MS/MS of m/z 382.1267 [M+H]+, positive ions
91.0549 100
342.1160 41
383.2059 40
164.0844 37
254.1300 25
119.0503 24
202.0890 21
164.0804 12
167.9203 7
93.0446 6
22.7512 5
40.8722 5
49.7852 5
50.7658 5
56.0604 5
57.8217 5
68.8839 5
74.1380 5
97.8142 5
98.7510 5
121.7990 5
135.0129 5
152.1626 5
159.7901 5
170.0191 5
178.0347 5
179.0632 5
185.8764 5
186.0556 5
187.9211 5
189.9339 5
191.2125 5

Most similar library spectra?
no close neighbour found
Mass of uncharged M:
381.1188
Formula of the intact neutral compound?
C19H18F3NO4
Which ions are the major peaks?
342.1160 C19H17FNO4+, 254.1300 C17H18O2+
Give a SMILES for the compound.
O=C1CCc2ccc(OCC(O)COc3ccccc3C(F)(F)F)cc2N1
MS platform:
Bruker timsTOF Pro 2
Which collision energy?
stepped 20/40/60 eV
Collision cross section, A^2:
261.2
